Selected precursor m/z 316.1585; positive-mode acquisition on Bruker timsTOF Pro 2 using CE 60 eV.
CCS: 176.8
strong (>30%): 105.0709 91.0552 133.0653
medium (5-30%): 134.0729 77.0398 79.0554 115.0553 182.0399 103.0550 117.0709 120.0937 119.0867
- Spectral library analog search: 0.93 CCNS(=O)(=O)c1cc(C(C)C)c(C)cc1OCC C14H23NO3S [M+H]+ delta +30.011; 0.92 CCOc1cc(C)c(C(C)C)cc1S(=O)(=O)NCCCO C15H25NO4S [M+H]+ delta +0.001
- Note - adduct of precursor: [M+H]+
- Candidate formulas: C15H25NO4S (+2.5 ppm), C13H27F2NOS2 (+3.2 ppm), C12H24ClF2N3O2 (-4.1 ppm); 31 CHNOPSFCl formulas within 10 ppm
- Elemental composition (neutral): C15H25NO4S
- Write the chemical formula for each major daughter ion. 134.0729 C9H10O+, 133.0653 C9H9O+, 105.0709 C8H9+, 91.0552 C7H7+, 77.0398 C6H5+
- Substructure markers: 91.0552 = benzyl/tropylium, 77.0398 = phenyl
- Please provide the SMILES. CCOc1cc(C)c(C(C)C)cc1S(=O)(=O)NCC(C)O
